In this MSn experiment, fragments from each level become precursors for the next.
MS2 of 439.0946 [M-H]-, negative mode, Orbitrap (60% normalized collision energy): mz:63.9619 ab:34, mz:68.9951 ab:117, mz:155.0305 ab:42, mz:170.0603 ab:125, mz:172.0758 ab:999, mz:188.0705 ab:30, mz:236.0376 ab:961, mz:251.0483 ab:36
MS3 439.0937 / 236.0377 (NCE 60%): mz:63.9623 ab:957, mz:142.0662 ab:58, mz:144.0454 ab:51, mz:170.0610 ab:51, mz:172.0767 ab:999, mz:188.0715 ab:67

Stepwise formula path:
C20H18F3N2O4S-, minus C9H8F3NO gives C11H10NO3S-
1. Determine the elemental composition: C20H19F3N2O4S
2. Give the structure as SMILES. O=C1CCc2cc(S(=O)(=O)NCC(O)(c3ccccc3)C(F)(F)F)cc3c2N1CC3
